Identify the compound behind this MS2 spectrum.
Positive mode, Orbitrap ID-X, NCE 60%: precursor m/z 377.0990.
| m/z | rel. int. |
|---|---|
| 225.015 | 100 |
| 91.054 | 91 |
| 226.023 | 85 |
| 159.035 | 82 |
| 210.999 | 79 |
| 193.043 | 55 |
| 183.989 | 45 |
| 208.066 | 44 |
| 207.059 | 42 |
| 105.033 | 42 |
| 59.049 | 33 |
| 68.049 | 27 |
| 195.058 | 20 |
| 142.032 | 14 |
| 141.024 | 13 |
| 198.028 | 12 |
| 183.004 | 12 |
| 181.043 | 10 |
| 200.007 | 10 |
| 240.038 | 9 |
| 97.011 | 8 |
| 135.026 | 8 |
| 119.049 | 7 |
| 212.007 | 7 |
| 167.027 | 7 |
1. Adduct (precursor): [M+H]+
2. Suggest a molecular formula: C18H20N2O3S2
3. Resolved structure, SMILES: COCCn1c(SCC(=O)c2ccccc2)nc2c(c1=O)SC(C)C2
